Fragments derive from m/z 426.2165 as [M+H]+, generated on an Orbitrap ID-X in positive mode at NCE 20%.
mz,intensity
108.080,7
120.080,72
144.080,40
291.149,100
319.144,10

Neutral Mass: 425.2103
Precursor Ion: C27H28N3O2+
Fragments: 291.149 C19H19N2O+, 144.080 C10H10N+, 120.080 C8H10N+
Diagnostic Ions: 120.080 = phenylalanine immonium
Formula: C27H27N3O2
Rdbe: 16
Class: Amino acids, peptides, and analogues
Groups: amide, benzene ring, indole
Smiles: N(C)(C(=O)C(Cc1ccccc1)NC(=O)Cc1c(C)[nH]c2ccccc12)c1ccccc1
Name: pf74
